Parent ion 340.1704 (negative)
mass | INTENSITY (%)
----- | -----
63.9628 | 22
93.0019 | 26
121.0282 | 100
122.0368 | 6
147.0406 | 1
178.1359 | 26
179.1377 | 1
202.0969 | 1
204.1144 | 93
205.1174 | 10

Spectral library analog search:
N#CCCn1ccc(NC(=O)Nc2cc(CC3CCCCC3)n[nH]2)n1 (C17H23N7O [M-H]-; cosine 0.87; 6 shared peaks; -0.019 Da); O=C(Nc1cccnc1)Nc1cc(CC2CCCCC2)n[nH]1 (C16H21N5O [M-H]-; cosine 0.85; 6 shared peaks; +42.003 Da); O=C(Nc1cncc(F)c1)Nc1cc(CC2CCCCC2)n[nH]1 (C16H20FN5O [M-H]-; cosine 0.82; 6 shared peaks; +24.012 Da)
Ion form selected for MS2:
[M-H]-
Which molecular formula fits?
C16H27N3O3S
Assign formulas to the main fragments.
204.1144 C11H14N3O-; 178.1359 C10H16N3-; 122.0368 C5H4N3O-; 93.0019 C2H5O2S-; 63.9628 O2S-
What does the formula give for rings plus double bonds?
5
Structure, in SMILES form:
CC(C)S(=O)(=O)C(C)C(=O)Nc1cc(CC2CCCCC2)n[nH]1
Common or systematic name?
N-[3-(cyclohexylmethyl)-1H-pyrazol-5-yl]-2-(propane-2-sulfonyl)propanamide
MS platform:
Bruker timsTOF Pro 2
Collision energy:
60 eV
CCS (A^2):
190.4
